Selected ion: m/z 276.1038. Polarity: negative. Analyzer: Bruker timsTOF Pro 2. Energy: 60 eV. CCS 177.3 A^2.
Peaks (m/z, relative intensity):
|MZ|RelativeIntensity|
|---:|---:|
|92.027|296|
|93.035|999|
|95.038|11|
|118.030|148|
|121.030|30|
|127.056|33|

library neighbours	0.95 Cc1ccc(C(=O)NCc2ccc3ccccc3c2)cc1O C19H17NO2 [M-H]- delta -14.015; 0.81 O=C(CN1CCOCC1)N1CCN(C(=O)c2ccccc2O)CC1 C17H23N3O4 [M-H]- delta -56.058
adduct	[M-H]-
formula	C18H15NO2
smiles	O=C(NCc1ccc2ccccc2c1)c1cccc(O)c1
